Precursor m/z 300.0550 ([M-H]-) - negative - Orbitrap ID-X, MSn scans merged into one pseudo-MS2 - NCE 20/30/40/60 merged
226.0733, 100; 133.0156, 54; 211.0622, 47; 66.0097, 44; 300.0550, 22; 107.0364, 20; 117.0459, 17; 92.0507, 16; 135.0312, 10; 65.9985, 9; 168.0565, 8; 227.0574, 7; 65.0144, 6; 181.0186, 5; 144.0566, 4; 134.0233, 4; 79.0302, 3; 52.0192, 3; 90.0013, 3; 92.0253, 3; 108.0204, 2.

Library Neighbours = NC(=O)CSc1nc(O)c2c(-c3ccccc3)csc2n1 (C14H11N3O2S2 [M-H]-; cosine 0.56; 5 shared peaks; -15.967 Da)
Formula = C13H11N5O2S
Fragments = 211.0622 C11H7N4O-, 133.0156 C5HN4O-, 107.0364 C4H3N4-
Smiles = NC(=O)CSc1nc2[nH]ncc2c(=O)n1-c1ccccc1
